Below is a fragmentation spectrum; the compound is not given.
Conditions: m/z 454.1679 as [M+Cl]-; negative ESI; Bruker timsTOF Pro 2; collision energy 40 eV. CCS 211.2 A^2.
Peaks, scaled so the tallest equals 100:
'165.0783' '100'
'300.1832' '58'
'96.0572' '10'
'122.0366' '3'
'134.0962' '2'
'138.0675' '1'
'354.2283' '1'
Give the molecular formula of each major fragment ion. 300.1832 C16H22N5O-; 165.0783 C7H9N4O-; 96.0572 C4H6N3-
The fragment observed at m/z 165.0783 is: C7H9N4O-
Which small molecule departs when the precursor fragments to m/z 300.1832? C4H7ClO2S
Determine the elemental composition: C20H29N5O3S
Q: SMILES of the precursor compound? Cc1cc(NC(=O)CN(C)Cc2ccccc2N(C)C)n(C2CCS(=O)(=O)C2)n1
